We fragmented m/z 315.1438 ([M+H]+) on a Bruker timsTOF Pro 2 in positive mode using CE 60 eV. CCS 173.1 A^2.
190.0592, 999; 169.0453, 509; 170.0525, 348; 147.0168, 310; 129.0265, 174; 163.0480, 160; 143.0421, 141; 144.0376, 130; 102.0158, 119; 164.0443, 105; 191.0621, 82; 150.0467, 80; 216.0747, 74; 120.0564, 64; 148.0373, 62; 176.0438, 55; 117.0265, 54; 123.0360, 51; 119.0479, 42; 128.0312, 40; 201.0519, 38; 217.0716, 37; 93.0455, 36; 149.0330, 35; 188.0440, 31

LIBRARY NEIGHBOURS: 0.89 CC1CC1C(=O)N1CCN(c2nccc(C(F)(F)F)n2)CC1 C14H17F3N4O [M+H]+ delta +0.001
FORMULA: C14H17F3N4O
FRAGMENTS: 190.0592 C7H7F3N3+, 170.0525 C7H6F2N3+, 164.0443 C5H5F3N3+, 150.0467 C7H5FN3+, 147.0168 C5H2F3N2+
SMILES: C=CCCC(=O)N1CCN(c2nccc(C(F)(F)F)n2)CC1
